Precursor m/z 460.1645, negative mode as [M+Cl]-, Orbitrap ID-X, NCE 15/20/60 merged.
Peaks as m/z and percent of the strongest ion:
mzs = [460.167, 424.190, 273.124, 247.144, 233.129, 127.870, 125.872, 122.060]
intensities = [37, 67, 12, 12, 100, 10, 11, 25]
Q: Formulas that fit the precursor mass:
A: C23H27N3O5 (+0.1 ppm), C23H33ClFNOS (-1.0 ppm), C16H32F5N3S2 (-1.6 ppm), C16H30ClF2N7S (+2.6 ppm), C20H34ClF2NO2S (-3.7 ppm); 58 CHNOPSFCl formulas within 5 ppm
Q: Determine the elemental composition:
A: C23H27N3O5
Q: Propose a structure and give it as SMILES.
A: O=C(Cn1c2c(c(=O)n(C3CCCCC3)c1=O)CCC2)Nc1ccc2c(c1)OCCO2
